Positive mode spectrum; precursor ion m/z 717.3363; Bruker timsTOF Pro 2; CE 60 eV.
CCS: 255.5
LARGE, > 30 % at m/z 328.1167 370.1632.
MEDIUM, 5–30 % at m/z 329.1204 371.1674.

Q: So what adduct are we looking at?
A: [2M+Na]+
Q: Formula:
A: C19H25NO5
Q: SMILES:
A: CC(C)OC(=O)CC1CCCN(C(=O)Cc2ccc3c(c2)OCO3)C1
